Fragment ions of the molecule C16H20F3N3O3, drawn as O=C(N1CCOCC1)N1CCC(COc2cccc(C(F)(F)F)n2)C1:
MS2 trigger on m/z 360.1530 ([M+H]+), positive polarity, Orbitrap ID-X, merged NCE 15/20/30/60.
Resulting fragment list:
42.0338 [2]
67.0540 [18]
70.0285 [34]
110.0599 [12]
114.0548 [64]
124.0391 [4]
143.0815 [2]
164.0317 [8]
197.1284 [100]
273.0848 [29]
360.1530 [19]
